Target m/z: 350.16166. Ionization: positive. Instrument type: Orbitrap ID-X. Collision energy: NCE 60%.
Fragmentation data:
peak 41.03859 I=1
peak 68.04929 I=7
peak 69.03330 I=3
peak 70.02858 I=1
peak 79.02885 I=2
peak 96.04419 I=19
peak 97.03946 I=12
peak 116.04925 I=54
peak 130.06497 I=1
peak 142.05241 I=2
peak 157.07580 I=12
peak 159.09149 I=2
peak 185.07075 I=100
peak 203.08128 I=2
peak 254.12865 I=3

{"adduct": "[M+H]+", "formula": "C19H19N5O2", "fragments": "185.07075 C11H9N2O+; 157.07580 C10H9N2+; 97.03946 C4H5N2O+; 96.04419 C5H6NO+; 68.04929 C4H6N+", "smiles": "Cn1nc(-c2ccccc2)cc1C(=O)N1CCC(Oc2ccncn2)C1"}
